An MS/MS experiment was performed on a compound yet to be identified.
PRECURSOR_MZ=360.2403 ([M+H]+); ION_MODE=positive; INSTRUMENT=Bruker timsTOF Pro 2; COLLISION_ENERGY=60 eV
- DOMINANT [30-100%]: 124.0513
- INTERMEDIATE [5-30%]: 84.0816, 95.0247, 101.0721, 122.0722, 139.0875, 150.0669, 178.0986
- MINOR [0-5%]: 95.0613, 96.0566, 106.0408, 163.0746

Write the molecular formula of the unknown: C19H29N5O2. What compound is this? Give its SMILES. O=C1NCCCN1C1CCN(c2cncc(OC3CCCCC3)n2)CC1.
